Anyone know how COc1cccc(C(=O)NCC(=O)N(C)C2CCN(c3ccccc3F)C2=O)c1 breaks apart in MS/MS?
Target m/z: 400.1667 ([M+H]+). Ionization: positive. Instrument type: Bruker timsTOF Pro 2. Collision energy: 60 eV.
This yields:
63.0230 = 2
77.0392 = 23
92.0261 = 12
107.0491 = 34
122.0399 = 4
122.0432 = 5
123.0397 = 4
124.0560 = 100
135.0443 = 75
191.0933 = 4
191.0988 = 3
192.1006 = 3
CCS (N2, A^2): 206.7
